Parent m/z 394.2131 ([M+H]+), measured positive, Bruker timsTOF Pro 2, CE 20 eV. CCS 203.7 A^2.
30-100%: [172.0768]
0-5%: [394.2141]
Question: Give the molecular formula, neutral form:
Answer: C23H27N3O3
Question: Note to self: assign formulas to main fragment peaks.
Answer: 172.0768 C11H10NO+
Question: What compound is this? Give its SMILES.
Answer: CCn1cc(C(=O)N2CCC(NC(=O)c3cc(C)oc3C)CC2)c2ccccc21
